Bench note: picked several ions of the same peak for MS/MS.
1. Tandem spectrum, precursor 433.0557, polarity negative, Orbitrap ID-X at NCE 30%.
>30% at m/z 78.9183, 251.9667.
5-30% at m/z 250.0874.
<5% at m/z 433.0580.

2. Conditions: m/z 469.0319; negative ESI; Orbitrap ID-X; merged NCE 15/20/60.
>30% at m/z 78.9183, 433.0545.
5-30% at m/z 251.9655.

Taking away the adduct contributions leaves 434.0630 from 433.0557 as [M-H]-; 434.0625 from 469.0319 as [M+Cl]-.
formula: C23H19BrN2O2
fragments: from the [M-H]- precursor, 251.9667 C10H7BrNO2-; 250.0874 C16H12NO2-; 78.9183 Br-
smiles: O=C(Nc1ccccc1Br)C1CC(=O)N(c2ccc3c4c(cccc24)CC3)C1
